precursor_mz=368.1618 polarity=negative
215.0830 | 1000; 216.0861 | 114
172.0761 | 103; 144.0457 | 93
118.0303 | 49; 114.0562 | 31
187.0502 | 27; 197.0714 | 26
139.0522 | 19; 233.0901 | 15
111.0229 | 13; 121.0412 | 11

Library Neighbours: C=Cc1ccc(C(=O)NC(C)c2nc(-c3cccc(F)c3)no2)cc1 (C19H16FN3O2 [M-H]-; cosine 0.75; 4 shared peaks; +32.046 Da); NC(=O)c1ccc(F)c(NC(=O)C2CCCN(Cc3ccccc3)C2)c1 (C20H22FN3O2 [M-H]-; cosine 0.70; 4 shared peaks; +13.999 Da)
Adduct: [M-H]-
Candidate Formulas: C20H23N3O4 (+0.6 ppm), C18H25F2N3OS (+1.2 ppm), C15H29F2N3OS2 (-7.9 ppm); 66 CHNOPSFCl formulas within 10 ppm
Formula: C20H23N3O4
Fragments: 215.0830 C12H11N2O2-, 172.0761 C11H10NO-, 144.0457 C9H6NO-
Smiles: CCOc1ccccc1C(=O)N1CCCC1C(=O)NCc1ccc(O)nc1
Instrument: Bruker timsTOF Pro 2
Collision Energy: 40 eV
Ccs: 191.3
